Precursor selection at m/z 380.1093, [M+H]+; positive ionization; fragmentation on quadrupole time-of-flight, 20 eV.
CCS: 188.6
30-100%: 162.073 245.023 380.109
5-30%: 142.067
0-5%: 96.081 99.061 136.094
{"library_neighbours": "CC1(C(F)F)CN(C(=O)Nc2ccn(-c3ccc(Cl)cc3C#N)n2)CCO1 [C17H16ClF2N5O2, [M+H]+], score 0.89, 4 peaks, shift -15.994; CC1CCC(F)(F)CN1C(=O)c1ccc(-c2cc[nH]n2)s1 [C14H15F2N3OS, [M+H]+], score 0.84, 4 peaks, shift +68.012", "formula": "C17H16ClF2N5O", "smiles": "N#Cc1cc(Cl)ccc1-n1ccc(NC(=O)N2CCCC(F)(F)CC2)n1"}
